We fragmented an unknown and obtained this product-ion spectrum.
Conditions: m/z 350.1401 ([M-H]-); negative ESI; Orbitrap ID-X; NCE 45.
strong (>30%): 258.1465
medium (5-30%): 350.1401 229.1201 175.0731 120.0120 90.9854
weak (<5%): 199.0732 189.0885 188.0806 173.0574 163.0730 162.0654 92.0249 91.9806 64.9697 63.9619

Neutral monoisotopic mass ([M-H]-): 350.1401 + 1.0073 = 351.1474 Da
We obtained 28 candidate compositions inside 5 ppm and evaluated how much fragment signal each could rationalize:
C14H21N7O2S -1.0 ppm, 100%
C16H24F3NO2S -1.7 ppm, 99%
C13H25N3O6S +2.8 ppm, 81%
C11H22FN7O3S -4.3 ppm, 82%
C16H21F4NO3 +4.6 ppm, 81%
Tied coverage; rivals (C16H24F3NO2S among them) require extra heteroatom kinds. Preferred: C14H21N7O2S, -1.0 ppm, RDBE 8.
Product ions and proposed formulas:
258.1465 C12H16N7-, loss of C2H4O2S
229.1201 C11H13N6-, loss of C3H7NO2S
175.0731 C7H7N6-, loss of C7H13NO2S
120.0120 C3H6NO2S-, loss of C11H14N6
90.9854 C2H3O2S-, loss of C12H17N7
Rough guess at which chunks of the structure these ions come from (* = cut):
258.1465 *CN(*)C1CCN(c2nnc(-c3ccn[nH]3)n2C)CC1
229.1201 *C1CCN(c2nnc(-c3ccn[nH]3)n2C)CC1
120.0120 *N1CCCS1(=O)=O
90.9854 *CCS(*)(=O)=O
Solution: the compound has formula C14H21N7O2S and SMILES Cn1c(-c2ccn[nH]2)nnc1N1CCC(N2CCCS2(=O)=O)CC1.
